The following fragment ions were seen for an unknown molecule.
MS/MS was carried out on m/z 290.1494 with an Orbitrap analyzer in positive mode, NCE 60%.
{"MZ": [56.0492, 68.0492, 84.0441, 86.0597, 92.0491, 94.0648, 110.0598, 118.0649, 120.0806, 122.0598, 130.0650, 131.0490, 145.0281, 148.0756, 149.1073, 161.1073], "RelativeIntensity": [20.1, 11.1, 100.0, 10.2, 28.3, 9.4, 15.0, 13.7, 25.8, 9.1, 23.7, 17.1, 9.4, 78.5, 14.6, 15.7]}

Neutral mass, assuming [M+H]+: 290.1494 - 1.0073 = 289.1421 Da.
12 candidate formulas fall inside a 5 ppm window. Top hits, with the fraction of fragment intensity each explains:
C10H20ClN7O +1.2 ppm, 61%
C9H20N7O2P +1.8 ppm, 87%
C15H19N3O3 -1.8 ppm, 100%
C8H16FN9O2 +3.5 ppm, 100%
C8H19N9OS -4.2 ppm, 60%
Equal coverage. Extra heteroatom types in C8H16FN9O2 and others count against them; C15H19N3O3 stands (-1.8 ppm, RDBE 8).
Annotated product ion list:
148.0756 C9H10NO+, loss of C6H10N2O2
131.0490 C9H7O+, loss of C6H13N3O2
130.0650 C9H8N+, loss of C6H12N2O3
120.0806 C8H10N+, loss of C7H10N2O3
92.0491 C6H6N+, loss of C9H14N2O3
84.0441 C4H6NO+, loss of C11H14N2O2
56.0492 C3H6N+, loss of C12H14N2O3
Note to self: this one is CN(C(=O)C1CCC(=O)N1)C1CCOC1c1cccnc1, C15H19N3O3.
